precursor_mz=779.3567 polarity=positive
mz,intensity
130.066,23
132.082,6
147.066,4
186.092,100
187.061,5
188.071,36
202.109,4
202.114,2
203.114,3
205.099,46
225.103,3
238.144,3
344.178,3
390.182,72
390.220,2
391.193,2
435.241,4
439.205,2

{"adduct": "[2M+H]+", "neutral_mass": "389.1739", "formula": "C23H23N3O3", "fragments": "390.182 C23H24N3O3+; 205.099 C11H13N2O2+; 188.071 C11H10NO2+; 186.092 C12H12NO+; 130.066 C9H8N+", "diagnostic_ions": "130.066 = indolylmethyl (quinolinium)", "class": "Organic acids and derivatives > Carboxylic acids and derivatives", "smiles": "c1ccc2c(CC(NC(=O)CCCc3c[nH]c4ccccc34)C(=O)O)c[nH]c2c1", "instrument": "Bruker timsTOF Pro 2", "collision_energy": "stepped 20/40/60 eV", "ccs": "271.6"}
